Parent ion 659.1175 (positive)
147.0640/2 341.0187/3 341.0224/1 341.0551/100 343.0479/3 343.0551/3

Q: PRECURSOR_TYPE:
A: [2M+Na]+
Q: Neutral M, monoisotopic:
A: 318.0650
Q: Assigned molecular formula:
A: C13H13F3N2O2S
Q: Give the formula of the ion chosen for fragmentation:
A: C26H26F6N4NaO4S2+
Q: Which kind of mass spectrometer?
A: Bruker timsTOF Pro 2
Q: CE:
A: 40 eV
Q: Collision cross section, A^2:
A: 236.8
